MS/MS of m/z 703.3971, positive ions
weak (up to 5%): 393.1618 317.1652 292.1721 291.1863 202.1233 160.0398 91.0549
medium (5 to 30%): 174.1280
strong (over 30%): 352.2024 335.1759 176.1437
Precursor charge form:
[2M+H]+
Molecular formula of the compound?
C21H25N3O2
Top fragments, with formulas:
352.2024 C21H26N3O2+; 335.1759 C21H23N2O2+; 176.1437 C12H18N+; 174.1280 C12H16N+; 160.0398 C9H6NO2+
SMILES:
NC(=O)c1cccc(CNC(=O)N2CCCC(Cc3ccccc3)C2)c1
Title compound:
3-benzyl-N-[(3-carbamoylphenyl)methyl]piperidine-1-carboxamide
Which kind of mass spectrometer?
Bruker timsTOF Pro 2
Collision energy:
stepped 20/40/60 eV
Collision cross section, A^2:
255.2
